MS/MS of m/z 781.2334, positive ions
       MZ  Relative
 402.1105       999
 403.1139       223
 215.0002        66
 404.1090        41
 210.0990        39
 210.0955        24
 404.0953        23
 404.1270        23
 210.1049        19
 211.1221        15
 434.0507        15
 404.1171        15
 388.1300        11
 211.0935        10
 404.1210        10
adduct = [2M+Na]+
formula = C18H17N7OS
groups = urea; benzene ring; pyrazole; thiazole
smiles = O=C(Nc1c[nH]nc1-c1nccs1)N(Cc1ccccc1)Cc1cc[nH]n1
instrument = Bruker timsTOF Pro 2
collision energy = 40 eV
ccs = 263.5
